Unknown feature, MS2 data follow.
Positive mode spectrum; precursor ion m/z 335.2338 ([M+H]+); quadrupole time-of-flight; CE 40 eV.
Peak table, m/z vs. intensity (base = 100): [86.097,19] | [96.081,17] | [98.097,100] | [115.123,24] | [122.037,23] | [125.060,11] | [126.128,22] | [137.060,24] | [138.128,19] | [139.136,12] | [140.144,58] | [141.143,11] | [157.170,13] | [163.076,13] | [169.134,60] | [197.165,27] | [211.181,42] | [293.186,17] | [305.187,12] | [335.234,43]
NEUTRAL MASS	334.2256
PRECURSOR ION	C19H31N2O3+
FORMULA	C19H30N2O3
RDBE	6
SMILES	COc1ccccc1OCCC(=O)NCC1CCCN(C(C)C)C1
NAME	3-(2-methoxyphenoxy)-N-{[1-(propan-2-yl)piperidin-3-yl]methyl}propanamide
